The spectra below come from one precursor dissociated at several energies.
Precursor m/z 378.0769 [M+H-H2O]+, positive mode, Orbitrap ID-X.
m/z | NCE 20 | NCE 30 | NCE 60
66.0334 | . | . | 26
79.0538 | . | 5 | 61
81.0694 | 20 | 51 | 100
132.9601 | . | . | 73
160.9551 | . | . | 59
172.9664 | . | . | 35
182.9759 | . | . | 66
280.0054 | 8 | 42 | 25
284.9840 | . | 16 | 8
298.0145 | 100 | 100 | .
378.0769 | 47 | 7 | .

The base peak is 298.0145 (C12H10Cl2N3O2+) when the collision energy is low and 81.0694 (C6H9+) when it is high.
Give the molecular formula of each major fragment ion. 298.0145 C12H10Cl2N3O2+, 160.9551 C6H3Cl2O+, 132.9601 C5H3Cl2+, 81.0694 C6H9+, 79.0538 C6H7+, 66.0334 C4H4N+. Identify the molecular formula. C18H19Cl2N3O3. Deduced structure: CN(CC1(O)CCCC1)C(=O)c1ccc(Oc2cccc(Cl)c2Cl)nn1.
